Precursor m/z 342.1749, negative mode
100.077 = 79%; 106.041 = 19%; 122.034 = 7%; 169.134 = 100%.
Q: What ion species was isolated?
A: [M-H]-
Q: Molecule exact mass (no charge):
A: 343.1820
Q: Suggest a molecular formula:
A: C15H23F2N5O2
Q: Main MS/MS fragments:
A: 169.134 C9H17N2O-, 122.034 C5H4N3O-, 106.041 C5H4N3-, 100.077 C5H10NO-
Q: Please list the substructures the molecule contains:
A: amide, urea, piperazine, imidazole
Q: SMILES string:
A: CC(C)(C)C(=O)N1CCN(C(=O)NCc2nccn2C(F)F)CC1
Q: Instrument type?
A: Bruker timsTOF Pro 2
Q: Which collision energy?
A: 40 eV
Q: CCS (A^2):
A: 184.0
